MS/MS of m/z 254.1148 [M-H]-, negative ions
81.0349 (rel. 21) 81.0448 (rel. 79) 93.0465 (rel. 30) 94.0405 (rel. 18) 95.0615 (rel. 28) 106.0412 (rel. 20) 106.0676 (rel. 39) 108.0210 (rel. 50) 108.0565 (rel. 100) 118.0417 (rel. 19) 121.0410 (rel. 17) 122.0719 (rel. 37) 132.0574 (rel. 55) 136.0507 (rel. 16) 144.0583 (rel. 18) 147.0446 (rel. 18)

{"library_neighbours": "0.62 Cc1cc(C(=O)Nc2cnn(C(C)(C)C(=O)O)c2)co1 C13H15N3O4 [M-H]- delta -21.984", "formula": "C11H17N3O4", "smiles": "COCCC(=O)Nc1cnn(C(C)(C)C(=O)O)c1", "instrument": "Bruker timsTOF Pro 2", "collision_energy": "60 eV", "ccs": "160.0"}
